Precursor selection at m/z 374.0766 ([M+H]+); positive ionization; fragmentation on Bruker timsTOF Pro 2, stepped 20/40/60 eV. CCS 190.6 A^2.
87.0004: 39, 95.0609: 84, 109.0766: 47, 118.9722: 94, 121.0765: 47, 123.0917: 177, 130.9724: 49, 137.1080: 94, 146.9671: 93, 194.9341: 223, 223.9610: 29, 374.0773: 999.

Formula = C15H20ClN3O2S2
Fragments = 194.9341 C5H4ClO2S2+; 137.1080 C8H13N2+; 123.0917 C7H11N2+; 118.9722 C4H4ClS+; 95.0609 C5H7N2+
Smiles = CCn1nccc1C1CCN(S(=O)(=O)c2cc(C)c(Cl)s2)CC1
Name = 1-[(5-chloro-4-methylthiophen-2-yl)sulfonyl]-4-(1-ethyl-1H-pyrazol-5-yl)piperidine
